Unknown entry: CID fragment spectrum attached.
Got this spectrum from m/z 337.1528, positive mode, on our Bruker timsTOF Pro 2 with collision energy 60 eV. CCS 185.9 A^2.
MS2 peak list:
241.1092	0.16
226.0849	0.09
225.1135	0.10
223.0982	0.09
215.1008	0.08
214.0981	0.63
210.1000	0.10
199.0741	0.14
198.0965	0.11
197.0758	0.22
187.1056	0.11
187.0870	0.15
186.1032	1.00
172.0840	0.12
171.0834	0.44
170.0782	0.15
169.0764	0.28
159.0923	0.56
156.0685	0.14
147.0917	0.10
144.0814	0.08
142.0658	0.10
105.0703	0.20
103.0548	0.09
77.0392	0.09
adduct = [M+H]+
precursor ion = C16H17N8O+
fragments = 241.1092 C13H13N4O+, 225.1135 C13H13N4+, 105.0703 C8H9+
formula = C16H16N8O
groups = benzene ring, pyrazole, pyrimidine
smiles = Cc1cc(C)cc(-n2ncc3c(=O)n(Cc4nnn(C)n4)cnc32)c1
name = 1-(3,5-dimethylphenyl)-5-[(2-methyl-2H-1,2,3,4-tetrazol-5-yl)methyl]-1H,4H,5H-pyrazolo[3,4-d]pyrimidin-4-one
